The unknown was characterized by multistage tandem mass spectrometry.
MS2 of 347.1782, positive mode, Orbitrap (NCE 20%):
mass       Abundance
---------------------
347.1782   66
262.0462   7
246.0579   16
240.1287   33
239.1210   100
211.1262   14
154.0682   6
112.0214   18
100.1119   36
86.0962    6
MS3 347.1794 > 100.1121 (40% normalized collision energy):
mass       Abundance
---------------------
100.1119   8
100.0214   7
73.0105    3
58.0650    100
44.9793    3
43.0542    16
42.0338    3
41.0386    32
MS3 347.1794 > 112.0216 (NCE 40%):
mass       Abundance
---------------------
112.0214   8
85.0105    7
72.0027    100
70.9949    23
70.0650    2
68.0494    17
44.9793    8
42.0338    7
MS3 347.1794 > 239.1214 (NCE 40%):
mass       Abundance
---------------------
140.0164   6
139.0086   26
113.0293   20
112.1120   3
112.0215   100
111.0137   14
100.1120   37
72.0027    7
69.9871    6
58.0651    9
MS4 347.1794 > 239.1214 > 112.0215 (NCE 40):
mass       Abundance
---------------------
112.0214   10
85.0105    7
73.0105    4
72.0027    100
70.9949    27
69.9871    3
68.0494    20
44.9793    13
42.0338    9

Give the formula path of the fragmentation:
C19H27N2O2S+ -(C13H13NO2S)-> C6H14N+
C19H27N2O2S+ -(C14H21NO2)-> C5H6NS+
C19H27N2O2S+ -(C7H8O)-> C12H19N2OS+ -(C7H13NO)-> C5H6NS+
1. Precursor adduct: [M+H]+
2. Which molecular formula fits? C19H26N2O2S
3. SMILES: CCCN(CCC)C(=O)c1sc(COc2ccc(C)cc2)nc1C
